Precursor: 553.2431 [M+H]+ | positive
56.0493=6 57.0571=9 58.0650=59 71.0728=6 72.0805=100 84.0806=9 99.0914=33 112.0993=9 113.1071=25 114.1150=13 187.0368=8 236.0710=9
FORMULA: C30H31F3N4O3
FRAGMENTS: 236.0710 C15H10NO2+; 114.1150 C6H14N2+; 113.1071 C6H13N2+; 112.0993 C6H12N2+; 99.0914 C5H11N2+; 72.0805 C4H10N+; 58.0650 C3H8N+; 57.0571 C3H7N+
NAME: DDR1-IN-1
SMILES: c12cc(Oc3cc(NC(=O)c4ccc(CN5CCN(CC)CC5)c(C(F)(F)F)c4)ccc3C)ccc1NC(=O)C2
INSTRUMENT: Orbitrap ID-X
COLLISION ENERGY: NCE 45
